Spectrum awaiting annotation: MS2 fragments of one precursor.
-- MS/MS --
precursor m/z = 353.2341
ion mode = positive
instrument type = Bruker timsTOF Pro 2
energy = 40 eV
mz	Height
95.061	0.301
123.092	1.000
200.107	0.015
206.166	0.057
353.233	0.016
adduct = [M+H]+
neutral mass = 352.2263
precursor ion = C21H29N4O+
fragments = 206.166 C12H20N3+, 123.092 C7H11N2+, 95.061 C5H7N2+
formula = C21H28N4O
rdbe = 10
groups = methoxy, tertiary amine, benzene ring, indole, piperidine, pyrazole
smiles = CCn1cc(CCN2CCC(c3c[nH]c4ccc(OC)cc34)CC2)cn1
name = 3-{1-[2-(1-ethyl-1H-pyrazol-4-yl)ethyl]piperidin-4-yl}-5-methoxy-1H-indole
